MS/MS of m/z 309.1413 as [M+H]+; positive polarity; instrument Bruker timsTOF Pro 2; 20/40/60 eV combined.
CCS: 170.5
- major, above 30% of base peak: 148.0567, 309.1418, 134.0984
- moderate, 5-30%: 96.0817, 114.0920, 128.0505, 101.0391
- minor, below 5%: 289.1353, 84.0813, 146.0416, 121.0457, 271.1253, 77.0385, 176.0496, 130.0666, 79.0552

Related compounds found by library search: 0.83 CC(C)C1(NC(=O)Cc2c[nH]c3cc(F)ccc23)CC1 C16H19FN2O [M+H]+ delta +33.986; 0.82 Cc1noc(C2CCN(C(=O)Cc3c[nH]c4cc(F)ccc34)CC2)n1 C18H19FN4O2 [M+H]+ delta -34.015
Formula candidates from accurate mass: C16H18F2N2O2 (+1.3 ppm), C11H21F5N2S (-1.7 ppm), C11H21FN4O3S (+7.1 ppm); 33 CHNOPSFCl formulas within 10 ppm
Predicted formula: C16H18F2N2O2
Proposed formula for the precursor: C16H19F2N2O2+
Putative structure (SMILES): c1cc(F)cc2[nH]cc(CC(=O)N3CCCC(F)(CO)C3)c12
